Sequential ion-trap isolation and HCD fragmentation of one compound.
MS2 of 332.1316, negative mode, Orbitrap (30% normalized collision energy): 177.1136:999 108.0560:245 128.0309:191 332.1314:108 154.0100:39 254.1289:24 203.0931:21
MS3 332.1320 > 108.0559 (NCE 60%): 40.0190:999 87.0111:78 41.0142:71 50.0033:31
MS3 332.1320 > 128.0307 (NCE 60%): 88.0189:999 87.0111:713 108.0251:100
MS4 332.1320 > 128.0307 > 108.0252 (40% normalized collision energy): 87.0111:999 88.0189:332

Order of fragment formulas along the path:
C16H16F2N5O- -(C11H10F2N2O)-> C5H6N3-
Question: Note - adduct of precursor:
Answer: [M-H]-
Question: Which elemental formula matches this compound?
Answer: C16H17F2N5O
Question: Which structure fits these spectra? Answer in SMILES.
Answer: Cc1ccc(N2CCN(C(=O)Nc3cc(F)cc(F)c3)CC2)nn1
Question: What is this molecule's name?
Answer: N-(3,5-difluorophenyl)-4-(6-methylpyridazin-3-yl)piperazine-1-carboxamide
